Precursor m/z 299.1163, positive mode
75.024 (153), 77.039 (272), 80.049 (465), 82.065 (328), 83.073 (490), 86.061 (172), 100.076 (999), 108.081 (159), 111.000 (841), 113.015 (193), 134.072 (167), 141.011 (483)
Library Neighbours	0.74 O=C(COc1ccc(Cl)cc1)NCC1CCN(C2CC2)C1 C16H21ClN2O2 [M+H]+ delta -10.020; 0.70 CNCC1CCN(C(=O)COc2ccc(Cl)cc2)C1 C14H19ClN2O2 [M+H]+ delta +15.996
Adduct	[M+H]+
Neutral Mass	298.1084
Formula	C14H19ClN2O3
Smiles	NC(=O)C1CC(O)CN1CCCOc1ccc(Cl)cc1
Name	1-[3-(4-chlorophenoxy)propyl]-4-hydroxypyrrolidine-2-carboxamide
Instrument	Bruker timsTOF Pro 2
Collision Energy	60 eV
